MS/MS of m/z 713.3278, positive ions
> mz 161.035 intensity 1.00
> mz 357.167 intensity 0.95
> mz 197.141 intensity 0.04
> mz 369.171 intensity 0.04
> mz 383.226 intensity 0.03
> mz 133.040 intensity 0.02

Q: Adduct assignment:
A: [2M+H]+
Q: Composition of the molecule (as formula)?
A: C17H20N6O3
Q: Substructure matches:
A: amide; benzene ring; piperidine; imidazole
Q: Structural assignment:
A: c1c(C(=O)N2CCC(c3nc(N(C)C)no3)CC2)ccc2[nH]c(=O)[nH]c12
Q: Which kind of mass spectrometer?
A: Bruker timsTOF Pro 2
Q: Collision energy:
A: 20/40/60 eV combined
Q: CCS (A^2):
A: 259.5
